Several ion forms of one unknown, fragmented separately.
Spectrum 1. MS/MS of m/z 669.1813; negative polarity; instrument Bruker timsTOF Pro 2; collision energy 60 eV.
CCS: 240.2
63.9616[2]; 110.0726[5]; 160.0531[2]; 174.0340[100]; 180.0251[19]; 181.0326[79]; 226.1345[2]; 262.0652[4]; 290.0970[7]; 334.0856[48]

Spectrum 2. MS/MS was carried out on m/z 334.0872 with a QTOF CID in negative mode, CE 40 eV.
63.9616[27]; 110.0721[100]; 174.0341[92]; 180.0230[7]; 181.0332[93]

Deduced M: 335.0943 from 669.1813 as [2M-H]-; 335.0945 from 334.0872 as [M-H]-.
formula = C15H17N3O4S
fragments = from the [M-H]- precursor, 181.0332 C9H9O2S-; 174.0341 C5H8N3O2S-; 110.0721 C5H8N3-; 63.9616 O2S-
smiles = CCn1cc(NS(=O)(=O)c2cc(C(=O)O)cc3c2CCC3)cn1
